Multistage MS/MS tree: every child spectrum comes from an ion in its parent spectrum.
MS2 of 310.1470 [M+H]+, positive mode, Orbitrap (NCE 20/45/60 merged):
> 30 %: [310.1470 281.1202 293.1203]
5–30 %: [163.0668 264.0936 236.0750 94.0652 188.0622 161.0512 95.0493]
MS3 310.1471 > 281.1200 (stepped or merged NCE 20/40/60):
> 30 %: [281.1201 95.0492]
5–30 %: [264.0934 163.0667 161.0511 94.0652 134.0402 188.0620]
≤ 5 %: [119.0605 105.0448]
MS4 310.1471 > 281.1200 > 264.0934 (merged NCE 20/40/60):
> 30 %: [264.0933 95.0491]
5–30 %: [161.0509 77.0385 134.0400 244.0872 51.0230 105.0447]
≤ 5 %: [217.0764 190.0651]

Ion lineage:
C17H17FN5+ -(CH3N)-> C16H14FN4+ -(H3N)-> C16H11FN3+
{"formula": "C17H16FN5", "smiles": "NCc1ccc(Nc2ncc(F)c(Nc3ccccc3)n2)cc1"}
